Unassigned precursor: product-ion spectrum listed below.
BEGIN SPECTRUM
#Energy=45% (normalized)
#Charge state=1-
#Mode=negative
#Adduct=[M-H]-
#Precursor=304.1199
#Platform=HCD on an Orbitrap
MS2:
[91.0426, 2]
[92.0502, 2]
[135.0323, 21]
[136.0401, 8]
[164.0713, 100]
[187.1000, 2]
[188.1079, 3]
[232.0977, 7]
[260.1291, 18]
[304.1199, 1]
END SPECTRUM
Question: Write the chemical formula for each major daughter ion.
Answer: 260.1291 C15H18NO3-; 164.0713 C9H10NO2-; 135.0323 C7H5NO2-
Question: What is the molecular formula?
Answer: C16H19NO5
Question: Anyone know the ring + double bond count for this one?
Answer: 8
Question: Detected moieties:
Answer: carboxylic acid, ester, amide, benzene ring
Question: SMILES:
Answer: c1(C(=O)OCC)ccc(NC(=O)C2CCC(C(=O)O)C2)cc1
